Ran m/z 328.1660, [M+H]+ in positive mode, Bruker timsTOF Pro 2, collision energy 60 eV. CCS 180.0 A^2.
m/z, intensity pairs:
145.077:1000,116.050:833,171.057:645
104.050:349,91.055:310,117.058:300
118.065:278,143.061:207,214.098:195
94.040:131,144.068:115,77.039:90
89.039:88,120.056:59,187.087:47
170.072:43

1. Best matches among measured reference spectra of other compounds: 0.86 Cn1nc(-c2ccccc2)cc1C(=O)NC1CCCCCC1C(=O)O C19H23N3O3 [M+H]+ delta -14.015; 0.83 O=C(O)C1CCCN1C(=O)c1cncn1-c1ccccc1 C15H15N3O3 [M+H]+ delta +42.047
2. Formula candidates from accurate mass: C18H21N3O3 (+1.3 ppm), C13H22ClN7O (+3.9 ppm), C11H18FN9O2 (+6.0 ppm); 36 CHNOPSFCl formulas within 10 ppm
3. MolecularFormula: C18H21N3O3
4. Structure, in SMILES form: O=C(NC1CC(O)C12CCOCC2)c1cncn1-c1ccccc1
